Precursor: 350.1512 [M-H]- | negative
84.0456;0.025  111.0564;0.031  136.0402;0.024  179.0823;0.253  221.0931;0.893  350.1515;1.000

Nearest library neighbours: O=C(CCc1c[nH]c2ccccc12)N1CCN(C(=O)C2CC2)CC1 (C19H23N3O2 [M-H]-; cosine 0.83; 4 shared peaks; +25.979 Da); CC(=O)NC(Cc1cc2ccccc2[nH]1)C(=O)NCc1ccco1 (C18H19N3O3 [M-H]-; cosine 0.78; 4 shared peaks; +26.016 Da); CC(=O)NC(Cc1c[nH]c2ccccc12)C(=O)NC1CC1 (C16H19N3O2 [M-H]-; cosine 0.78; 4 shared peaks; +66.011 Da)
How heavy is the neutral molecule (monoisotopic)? 351.1583
Elemental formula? C20H21N3O3
Which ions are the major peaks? 221.0931 C11H13N2O3-, 179.0823 C9H11N2O2-, 111.0564 C5H7N2O-
Compound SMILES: O=C(CCc1c[nH]c2ccccc12)N1CCN(C(=O)c2ccco2)CC1
Which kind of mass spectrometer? Bruker timsTOF Pro 2
CE: 20 eV
Collision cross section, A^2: 179.2
